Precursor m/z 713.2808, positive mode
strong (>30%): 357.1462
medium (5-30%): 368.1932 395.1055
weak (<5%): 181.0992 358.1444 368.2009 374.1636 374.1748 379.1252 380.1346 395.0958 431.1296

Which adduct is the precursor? [2M+H]+
What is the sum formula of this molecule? C19H20N2O5
Predicted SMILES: COc1ccc(NC(C)=O)cc1NC(=O)Cc1ccc2c(c1)OCCO2
Which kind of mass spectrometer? Bruker timsTOF Pro 2
Collision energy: 20 eV
CCS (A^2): 265.2
